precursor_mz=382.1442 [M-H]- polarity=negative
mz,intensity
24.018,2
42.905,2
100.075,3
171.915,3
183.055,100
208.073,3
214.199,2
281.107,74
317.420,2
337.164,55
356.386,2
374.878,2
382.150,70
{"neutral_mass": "383.1513", "formula": "C20H22ClN5O", "precursor_ion": "C20H21ClN5O-", "groups": "amide, tertiary amine, benzene ring, pyridine, piperidine, aryl chloride", "smiles": "CC(C(=O)Nc1ccc(Cl)cc1)N1CCC(c2nnc3ccccn23)CC1", "instrument": "Bruker timsTOF Pro 2", "collision_energy": "40 eV", "ccs": "202.8"}
